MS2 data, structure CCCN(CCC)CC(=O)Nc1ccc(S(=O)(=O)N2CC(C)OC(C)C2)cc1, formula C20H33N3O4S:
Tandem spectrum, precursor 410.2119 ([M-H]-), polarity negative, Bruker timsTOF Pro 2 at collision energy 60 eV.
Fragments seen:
118.029 100
181.992 40
232.158 10
134.024 7
107.037 6
309.093 6
155.004 6
91.043 4
92.050 3
131.038 3
147.033 2
